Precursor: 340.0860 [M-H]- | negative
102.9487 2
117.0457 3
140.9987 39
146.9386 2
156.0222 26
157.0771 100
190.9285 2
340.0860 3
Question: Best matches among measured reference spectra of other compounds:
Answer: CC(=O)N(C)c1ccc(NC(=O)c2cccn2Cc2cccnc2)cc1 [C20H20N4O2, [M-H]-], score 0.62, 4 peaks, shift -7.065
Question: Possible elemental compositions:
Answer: C10H18Cl2FN7O (-0.3 ppm), C18H16ClN3O2 (+0.5 ppm), C17H16N3O3P (+1.0 ppm); 38 CHNOPSFCl formulas within 5 ppm
Question: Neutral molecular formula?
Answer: C18H16ClN3O2
Question: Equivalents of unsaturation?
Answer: 12
Question: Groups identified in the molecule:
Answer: methoxy; urea; benzene ring; pyridine; aryl chloride
Question: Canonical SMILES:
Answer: COc1ccc(Cl)cc1NC(=O)Nc1cc(C)nc2ccccc12
Question: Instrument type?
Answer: Orbitrap ID-X
Question: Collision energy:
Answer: NCE 15/20/60 merged
